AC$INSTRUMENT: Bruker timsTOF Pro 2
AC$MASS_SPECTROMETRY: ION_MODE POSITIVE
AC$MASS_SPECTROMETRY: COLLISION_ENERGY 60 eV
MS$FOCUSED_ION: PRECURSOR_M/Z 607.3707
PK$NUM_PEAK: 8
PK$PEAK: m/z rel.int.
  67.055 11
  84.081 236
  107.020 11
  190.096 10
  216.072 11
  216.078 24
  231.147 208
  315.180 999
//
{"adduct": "[2M+Na]+", "formula": "C15H24N4O2", "smiles": "Cc1nc(C2(NC(=O)NC3CCCCC3)CCCC2)no1"}
